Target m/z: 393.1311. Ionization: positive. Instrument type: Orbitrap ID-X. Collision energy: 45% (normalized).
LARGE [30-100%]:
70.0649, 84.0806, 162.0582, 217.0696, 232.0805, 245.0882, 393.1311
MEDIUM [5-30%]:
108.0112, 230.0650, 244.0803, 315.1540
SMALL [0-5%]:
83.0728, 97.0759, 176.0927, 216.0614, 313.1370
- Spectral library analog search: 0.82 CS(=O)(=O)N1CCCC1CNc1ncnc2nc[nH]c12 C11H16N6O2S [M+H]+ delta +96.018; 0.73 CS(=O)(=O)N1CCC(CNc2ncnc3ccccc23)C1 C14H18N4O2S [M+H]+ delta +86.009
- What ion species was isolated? [M+H]+
- Monoisotopic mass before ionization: 392.1242
- Possible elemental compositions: C14H19F3N6O2S (-1.0 ppm), C12H22F2N2O10 (-1.1 ppm), C11H26ClFN6O2S2 (+1.8 ppm), C16H29Cl2F2O2P (-3.1 ppm), C14H25ClN6OS2 (+4.7 ppm); 80 CHNOPSFCl formulas within 5 ppm
- Elemental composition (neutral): C14H19F3N6O2S
- Which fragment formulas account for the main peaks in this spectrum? 315.1540 C13H18F3N6+; 232.0805 C8H9F3N5+; 230.0650 C8H7F3N5+; 217.0696 C8H8F3N4+; 162.0582 C6H12NO2S+; 108.0112 C2H6NO2S+; 84.0806 C5H10N+; 70.0649 C4H8N+
- Inferred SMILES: Cc1c(NCC2CCCN2S(C)(=O)=O)nn2c(C(F)(F)F)nnc2c1C
